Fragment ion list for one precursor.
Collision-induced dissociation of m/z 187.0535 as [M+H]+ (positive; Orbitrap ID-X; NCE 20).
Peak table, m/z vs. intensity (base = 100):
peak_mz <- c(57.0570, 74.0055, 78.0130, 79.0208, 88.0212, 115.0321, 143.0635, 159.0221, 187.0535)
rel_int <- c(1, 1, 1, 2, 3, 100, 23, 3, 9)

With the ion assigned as [M+H]+, the free molecule has mass 187.0535 - 1.0073 = 186.0462.
There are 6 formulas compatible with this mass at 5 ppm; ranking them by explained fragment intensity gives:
C7H10N2O2S -0.4 ppm, 100%
C5H12FO4P +2.7 ppm, 94%
C7H7F5 -3.1 ppm, 2%
Highest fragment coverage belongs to C7H10N2O2S, which deviates by -0.4 ppm and has RDBE 4.
Product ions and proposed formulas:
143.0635 C6H11N2S+, loss of carbon dioxide (CO2)
115.0321 C4H7N2S+, loss of C3H4O2
Candidate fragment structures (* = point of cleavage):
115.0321 *n1ccn(C)c1=S
Compound: Carbimazole. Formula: C7H10N2O2S. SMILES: CCOC(=O)n1ccn(C)c1=S.
